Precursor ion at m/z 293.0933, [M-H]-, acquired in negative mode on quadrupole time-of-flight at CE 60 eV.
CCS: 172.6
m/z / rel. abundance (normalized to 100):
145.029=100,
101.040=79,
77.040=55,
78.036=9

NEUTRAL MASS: 294.1004
FORMULA: C17H14N2O3
PRECURSOR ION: C17H13N2O3-
SMILES: CC(NC(=O)c1cc(=O)c2ccccc2o1)c1ccncc1
NAME: 4-oxo-N-[1-(pyridin-4-yl)ethyl]-4H-chromene-2-carboxamide
